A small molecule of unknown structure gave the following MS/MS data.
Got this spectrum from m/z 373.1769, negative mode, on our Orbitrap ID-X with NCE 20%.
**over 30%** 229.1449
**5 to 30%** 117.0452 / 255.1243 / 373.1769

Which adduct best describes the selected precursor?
[M-H]-
Chemical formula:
C21H22N6O
Annotated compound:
Glasdegib
Resolved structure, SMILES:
O=C(Nc1ccc(C#N)cc1)NC1CCN(C)C(c2nc3ccccc3[nH]2)C1
